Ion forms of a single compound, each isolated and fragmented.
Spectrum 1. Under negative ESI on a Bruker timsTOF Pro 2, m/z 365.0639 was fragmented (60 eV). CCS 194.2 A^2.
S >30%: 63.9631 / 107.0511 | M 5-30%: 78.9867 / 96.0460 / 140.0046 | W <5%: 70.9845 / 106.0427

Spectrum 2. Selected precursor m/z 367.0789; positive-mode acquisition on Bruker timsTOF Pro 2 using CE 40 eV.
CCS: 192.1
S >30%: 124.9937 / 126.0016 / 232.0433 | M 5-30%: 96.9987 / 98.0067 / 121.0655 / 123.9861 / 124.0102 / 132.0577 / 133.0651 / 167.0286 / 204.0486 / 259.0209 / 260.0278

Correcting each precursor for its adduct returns 366.0712 from 365.0639 as [M-H]-; 366.0716 from 367.0789 as [M+H]+.
- Suggest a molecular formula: C16H18N2O4S2
- Top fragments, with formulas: from the [M-H]- precursor, 140.0046 C5H4N2OS-; 107.0511 C7H7O-; 96.0460 C5H6NO-; 78.9867 CH3O2S-; 63.9631 O2S-
- Which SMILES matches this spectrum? Cc1ccc(OCc2nc(C(=O)NC3CCS(=O)(=O)C3)cs2)cc1
- Name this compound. N-(1,1-dioxo-1lambda6-thiolan-3-yl)-2-[(4-methylphenoxy)methyl]-1,3-thiazole-4-carboxamide
